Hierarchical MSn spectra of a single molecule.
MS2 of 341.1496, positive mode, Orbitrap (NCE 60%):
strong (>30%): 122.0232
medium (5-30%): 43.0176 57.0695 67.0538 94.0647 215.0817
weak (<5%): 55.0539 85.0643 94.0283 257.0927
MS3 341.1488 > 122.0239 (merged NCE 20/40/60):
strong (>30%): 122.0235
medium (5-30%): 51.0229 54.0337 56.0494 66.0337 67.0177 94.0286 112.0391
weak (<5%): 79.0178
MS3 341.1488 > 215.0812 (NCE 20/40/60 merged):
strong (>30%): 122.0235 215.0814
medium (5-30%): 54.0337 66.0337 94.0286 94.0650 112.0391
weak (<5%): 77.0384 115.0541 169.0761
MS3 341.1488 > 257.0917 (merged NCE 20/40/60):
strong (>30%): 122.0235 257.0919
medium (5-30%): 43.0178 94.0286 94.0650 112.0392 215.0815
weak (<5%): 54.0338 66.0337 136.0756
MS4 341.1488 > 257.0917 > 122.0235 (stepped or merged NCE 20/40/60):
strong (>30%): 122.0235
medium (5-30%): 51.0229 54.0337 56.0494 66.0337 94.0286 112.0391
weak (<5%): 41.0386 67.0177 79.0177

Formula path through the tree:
C19H21N2O4+ -(C13H17NO2)-> C6H4NO2+
C19H21N2O4+ -(C7H10O2)-> C12H11N2O2+
C19H21N2O4+ -(C5H8O)-> C14H13N2O3+ -(C8H9NO)-> C6H4NO2+
- Adduct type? [M+H]+
- What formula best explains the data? C19H20N2O4
- What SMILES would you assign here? CC(=O)c1cccc(NC(=O)c2ccc(OC3CCOCC3)nc2)c1
